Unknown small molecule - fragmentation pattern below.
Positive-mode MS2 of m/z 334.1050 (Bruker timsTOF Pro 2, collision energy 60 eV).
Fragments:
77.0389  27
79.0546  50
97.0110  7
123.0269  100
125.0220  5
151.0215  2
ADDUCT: [M+H]+
FORMULA: C16H19N3OS2
SMILES: Cc1csc(N2CCN(C(=O)c3sccc3C3CC3)CC2)n1
NAME: 1-(3-cyclopropylthiophene-2-carbonyl)-4-(4-methyl-1,3-thiazol-2-yl)piperazine
